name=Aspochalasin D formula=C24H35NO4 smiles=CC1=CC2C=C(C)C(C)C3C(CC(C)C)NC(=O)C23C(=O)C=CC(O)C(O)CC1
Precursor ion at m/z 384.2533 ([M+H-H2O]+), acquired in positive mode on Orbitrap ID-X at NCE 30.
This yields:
**> 30 %** 138.0913, 166.0865, 206.1176, 209.1331, 366.2423, 384.2536
